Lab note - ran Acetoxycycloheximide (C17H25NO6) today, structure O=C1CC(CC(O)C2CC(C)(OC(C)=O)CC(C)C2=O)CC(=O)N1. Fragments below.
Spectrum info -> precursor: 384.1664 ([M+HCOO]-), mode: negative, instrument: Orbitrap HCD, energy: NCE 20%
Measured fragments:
- 44.9979 | 340
- 154.0506 | 1000
- 278.1378 | 244
